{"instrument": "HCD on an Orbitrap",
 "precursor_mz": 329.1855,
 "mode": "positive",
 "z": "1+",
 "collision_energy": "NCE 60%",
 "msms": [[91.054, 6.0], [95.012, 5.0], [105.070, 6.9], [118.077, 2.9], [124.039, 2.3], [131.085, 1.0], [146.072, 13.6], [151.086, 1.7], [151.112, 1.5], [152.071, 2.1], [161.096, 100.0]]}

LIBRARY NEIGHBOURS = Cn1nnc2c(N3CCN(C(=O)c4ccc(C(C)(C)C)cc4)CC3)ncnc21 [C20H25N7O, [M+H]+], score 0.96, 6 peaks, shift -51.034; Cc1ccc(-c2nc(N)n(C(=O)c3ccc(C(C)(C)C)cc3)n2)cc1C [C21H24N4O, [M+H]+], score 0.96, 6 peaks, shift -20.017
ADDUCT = [M+H]+
NEUTRAL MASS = 328.1787
CANDIDATE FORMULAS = C19H24N2O3 (-1.4 ppm), C14H27F3N2OS (-4.3 ppm), C13H30Cl2N4O (-4.4 ppm); 19 CHNOPSFCl formulas within 5 ppm
FORMULA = C19H24N2O3
FRAGMENTS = 161.096 C11H13O+; 146.072 C10H10O+; 95.012 C5H3O2+
SMILES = CC(C)(C)c1ccc(C(=O)NCCCNC(=O)c2ccco2)cc1
